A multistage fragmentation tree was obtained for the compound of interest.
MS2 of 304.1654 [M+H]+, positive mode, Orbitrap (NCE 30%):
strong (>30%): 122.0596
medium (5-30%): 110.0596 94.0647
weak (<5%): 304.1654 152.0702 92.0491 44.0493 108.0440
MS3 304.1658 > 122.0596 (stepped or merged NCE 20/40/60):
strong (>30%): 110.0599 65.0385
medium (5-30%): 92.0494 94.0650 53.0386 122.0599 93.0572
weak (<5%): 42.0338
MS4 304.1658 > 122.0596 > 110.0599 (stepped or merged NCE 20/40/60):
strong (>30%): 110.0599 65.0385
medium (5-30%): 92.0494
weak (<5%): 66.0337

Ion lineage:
C16H22N3O3+ -(C9H14N2O2)-> C7H8NO+ -(C)-> C6H8NO+
Based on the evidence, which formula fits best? C16H21N3O3
Assigned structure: C(c1cccnc1OC)N(C)C(=O)CCc1c(C)noc1C
Name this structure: 3-(3,5-DIMETHYL-1,2-OXAZOL-4-YL)-N-[(2-METHOXYPYRIDIN-3-YL)METHYL]-N-METHYLPROPANAMIDE
